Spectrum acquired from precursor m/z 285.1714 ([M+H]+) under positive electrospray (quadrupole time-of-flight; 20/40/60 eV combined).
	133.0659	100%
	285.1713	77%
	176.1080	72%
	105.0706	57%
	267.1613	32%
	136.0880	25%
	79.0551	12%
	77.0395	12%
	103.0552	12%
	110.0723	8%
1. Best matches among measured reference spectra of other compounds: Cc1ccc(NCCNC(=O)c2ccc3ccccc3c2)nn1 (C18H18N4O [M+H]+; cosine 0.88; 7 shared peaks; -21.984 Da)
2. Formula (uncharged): C16H20N4O
3. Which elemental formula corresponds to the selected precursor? C16H21N4O+
4. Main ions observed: 267.1613 C16H19N4+; 176.1080 C11H14NO+; 136.0880 C7H10N3+; 133.0659 C9H9O+; 105.0706 C8H9+
5. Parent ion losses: H2O (water) to 267.1613
6. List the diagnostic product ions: 77.0395 = phenyl
7. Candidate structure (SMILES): Cc1ccc(NCCNC(=O)c2ccc(C)c(C)c2)nn1
